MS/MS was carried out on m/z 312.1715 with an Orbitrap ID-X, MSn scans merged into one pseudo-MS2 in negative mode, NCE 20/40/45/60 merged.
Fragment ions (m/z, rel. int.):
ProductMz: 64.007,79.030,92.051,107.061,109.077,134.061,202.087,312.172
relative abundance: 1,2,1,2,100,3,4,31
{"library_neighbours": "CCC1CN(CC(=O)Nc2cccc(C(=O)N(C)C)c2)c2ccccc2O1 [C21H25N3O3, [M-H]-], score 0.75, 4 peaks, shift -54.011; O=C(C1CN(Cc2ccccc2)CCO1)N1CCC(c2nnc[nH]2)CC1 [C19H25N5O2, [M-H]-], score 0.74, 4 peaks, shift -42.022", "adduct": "[M-H]-", "formula": "C18H23N3O2", "fragments": "202.087 C12H12NO2-; 134.061 C8H8NO-; 109.077 C6H9N2-", "smiles": "CC(=O)c1ccc(NC(=O)C(C)Cn2nc(C)c(C)c2C)cc1"}
